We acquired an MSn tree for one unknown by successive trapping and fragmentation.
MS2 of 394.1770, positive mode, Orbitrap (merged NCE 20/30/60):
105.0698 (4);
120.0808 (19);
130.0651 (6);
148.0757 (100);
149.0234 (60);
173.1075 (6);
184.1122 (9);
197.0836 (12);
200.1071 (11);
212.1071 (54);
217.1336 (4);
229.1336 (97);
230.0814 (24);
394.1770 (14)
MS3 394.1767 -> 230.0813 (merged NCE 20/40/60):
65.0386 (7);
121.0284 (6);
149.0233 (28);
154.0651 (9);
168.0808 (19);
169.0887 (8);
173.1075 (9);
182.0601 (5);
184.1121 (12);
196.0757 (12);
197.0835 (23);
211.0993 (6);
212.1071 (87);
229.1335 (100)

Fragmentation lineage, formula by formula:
C22H24N3O4+ -(C9H12N2O)-> C13H12NO3+
Anyone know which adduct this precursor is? [M+H]+. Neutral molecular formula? C22H23N3O4. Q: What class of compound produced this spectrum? Organoheterocyclic compounds > Piperidines > N-acylpiperidines. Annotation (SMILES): Cc1ccc2c(c1)C(=O)NC1(CCN(C(=O)c3ccc4c(c3)OCO4)CC1)N2C.
